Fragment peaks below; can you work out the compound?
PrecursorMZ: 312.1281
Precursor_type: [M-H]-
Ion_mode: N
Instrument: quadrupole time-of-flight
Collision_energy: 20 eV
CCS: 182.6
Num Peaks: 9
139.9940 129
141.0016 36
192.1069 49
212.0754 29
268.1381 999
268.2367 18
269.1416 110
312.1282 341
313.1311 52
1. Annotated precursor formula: C15H22NO4S-
2. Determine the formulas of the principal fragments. 268.1381 C14H22NO2S-; 192.1069 C8H18NO2S-; 139.9940 C6H4O2S-
3. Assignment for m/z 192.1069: C8H18NO2S-
4. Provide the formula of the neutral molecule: C15H23NO4S
5. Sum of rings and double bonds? 5
6. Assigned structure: CC(C)CN(CC(C)C)S(=O)(=O)c1ccc(C(=O)O)cc1
